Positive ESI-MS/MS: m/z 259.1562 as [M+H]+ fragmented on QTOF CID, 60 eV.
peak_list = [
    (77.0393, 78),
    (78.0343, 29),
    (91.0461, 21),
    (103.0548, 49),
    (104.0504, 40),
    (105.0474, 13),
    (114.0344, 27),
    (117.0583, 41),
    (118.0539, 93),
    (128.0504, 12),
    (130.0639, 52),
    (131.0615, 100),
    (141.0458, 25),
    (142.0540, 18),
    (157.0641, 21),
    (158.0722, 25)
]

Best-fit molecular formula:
C14H18N4O
Give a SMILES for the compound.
N(Cc1c[nH]nc1-c1cccnc1)C1CCCOC1
